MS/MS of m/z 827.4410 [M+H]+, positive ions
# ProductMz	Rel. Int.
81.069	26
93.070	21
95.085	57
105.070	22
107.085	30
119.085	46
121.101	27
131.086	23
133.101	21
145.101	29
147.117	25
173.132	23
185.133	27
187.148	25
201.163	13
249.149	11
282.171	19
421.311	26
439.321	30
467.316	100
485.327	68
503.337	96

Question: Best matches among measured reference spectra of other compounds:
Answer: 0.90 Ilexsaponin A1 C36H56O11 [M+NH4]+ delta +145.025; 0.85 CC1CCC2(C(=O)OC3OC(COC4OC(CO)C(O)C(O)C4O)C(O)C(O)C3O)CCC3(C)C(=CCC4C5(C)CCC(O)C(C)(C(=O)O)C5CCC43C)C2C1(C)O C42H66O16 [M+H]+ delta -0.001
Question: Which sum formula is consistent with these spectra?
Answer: C42H66O16
Question: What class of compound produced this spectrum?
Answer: Triterpenoids
Question: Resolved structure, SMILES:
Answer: CC1(C)CCC2(C(=O)OC3OC(COC4OC(CO)C(O)C(O)C4O)C(O)C(O)C3O)CCC3(C)C(=CCC4C5(C)CCC(O)C(C)(C(=O)O)C5CCC43C)C2C1O
Question: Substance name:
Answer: 6-O-Hexopyranosyl-1-O-(3,19,23-trihydroxy-23,28-dioxoolean-12-en-28-yl)hexopyranose
Question: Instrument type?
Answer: Orbitrap ID-X, MSn scans merged into one pseudo-MS2
Question: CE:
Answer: NCE 15/20/40/60 merged
